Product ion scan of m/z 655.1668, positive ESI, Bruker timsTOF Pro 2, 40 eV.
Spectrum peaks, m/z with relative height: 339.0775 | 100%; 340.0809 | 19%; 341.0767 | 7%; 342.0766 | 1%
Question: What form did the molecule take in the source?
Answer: [2M+Na]+
Question: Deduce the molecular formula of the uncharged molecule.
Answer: C16H16N2O3S
Question: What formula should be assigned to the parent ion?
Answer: C32H32N4NaO6S2+
Question: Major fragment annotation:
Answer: 339.0775 C16H16N2NaO3S+
